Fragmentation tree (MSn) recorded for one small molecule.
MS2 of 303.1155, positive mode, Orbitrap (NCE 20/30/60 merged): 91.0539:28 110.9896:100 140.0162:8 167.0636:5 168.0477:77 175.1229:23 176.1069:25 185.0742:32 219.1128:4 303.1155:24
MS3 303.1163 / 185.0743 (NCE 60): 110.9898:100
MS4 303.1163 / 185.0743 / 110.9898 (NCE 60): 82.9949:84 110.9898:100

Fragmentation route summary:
C16H19N2O2S+, minus C8H6O gives C8H13N2OS+, minus C3H10N2 gives C5H3OS+
{"adduct": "[M+H]+", "formula": "C16H18N2O2S", "smiles": "O=C(Cc1ccccc1)NCCCNC(=O)c1cccs1"}
